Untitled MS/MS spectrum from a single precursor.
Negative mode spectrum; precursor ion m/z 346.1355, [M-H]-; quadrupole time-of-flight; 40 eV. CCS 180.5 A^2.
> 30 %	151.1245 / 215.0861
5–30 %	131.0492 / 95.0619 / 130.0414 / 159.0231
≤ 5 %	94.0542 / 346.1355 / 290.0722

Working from [M-H]-: M = 346.1355 + 1.0073 = 347.1428 Da.
63 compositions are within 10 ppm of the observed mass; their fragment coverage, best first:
C24H17N3 +1.5 ppm, 100%
C16H18F5N3 +2.0 ppm, 100%
C13H20ClF2N7 -2.6 ppm, 100%
C14H15F2N9 +2.7 ppm, 100%
C16H21N5O2S +3.4 ppm, 100%
Fragment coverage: C16H21N5O2S equals C24H17N3. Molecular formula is C16H21N5O2S (+3.4 ppm, RDBE 9).
Formulas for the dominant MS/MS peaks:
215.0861 C9H15N2O2S-, loss of C7H5N3
159.0231 C5H7N2O2S-, loss of C11H13N3
151.1245 C9H15N2-, loss of C7H5N3O2S
130.0414 C7H4N3-, loss of C9H16N2O2S
95.0619 C5H7N2-, loss of C11H13N3O2S
Here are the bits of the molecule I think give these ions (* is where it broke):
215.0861 *S(=O)(=O)c1c(C)nn(C(C)(C)C)c1C
159.0231 *n1nc(C)c(S(*)(=O)=O)c1C
151.1245 *c1c(C)nn(C(C)(C)C)c1C
130.0414 *Nc1cccc2[nH]cnc12
Verdict: Cc1nn(C(C)(C)C)c(C)c1S(=O)(=O)Nc1cccc2[nH]cnc12 (formula C16H21N5O2S).
